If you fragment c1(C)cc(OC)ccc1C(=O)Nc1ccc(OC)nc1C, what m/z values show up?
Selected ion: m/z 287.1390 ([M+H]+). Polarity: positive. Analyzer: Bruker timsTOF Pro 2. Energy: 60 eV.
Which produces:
{77.0389, 0.52} C6H5+
{78.0467, 0.28} C6H6+
{91.0547, 1.00} C7H7+
{106.0419, 0.14} C7H6O+
{121.0654, 0.92} C8H9O+
{123.0557, 0.12} C6H7N2O+
{124.0636, 0.09} C6H8N2O+
{149.0604, 0.43} C9H9O2+
Ion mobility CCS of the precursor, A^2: 171.3
